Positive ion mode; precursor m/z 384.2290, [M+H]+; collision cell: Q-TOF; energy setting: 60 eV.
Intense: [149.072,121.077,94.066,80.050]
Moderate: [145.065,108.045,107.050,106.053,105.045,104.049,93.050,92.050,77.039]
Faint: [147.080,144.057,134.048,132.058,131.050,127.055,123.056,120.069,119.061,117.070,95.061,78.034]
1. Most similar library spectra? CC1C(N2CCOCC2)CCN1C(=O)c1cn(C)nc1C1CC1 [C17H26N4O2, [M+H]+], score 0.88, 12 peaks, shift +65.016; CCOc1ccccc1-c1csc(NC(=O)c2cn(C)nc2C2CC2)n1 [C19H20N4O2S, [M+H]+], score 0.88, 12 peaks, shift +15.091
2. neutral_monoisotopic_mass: 383.2209
3. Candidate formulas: C22H29N3O3 (+2.2 ppm), C21H34ClNO3 (-2.6 ppm), C13H34N7O2PS (-3.9 ppm), C22H29F4N (-4.9 ppm), C12H33N9OS2 (-8.4 ppm); 48 CHNOPSFCl formulas within 10 ppm
4. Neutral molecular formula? C22H29N3O3
5. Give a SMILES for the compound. c1(C(=O)NCC2(c3ccc(OCC)cc3)CCOCC2)cn(C)nc1C1CC1
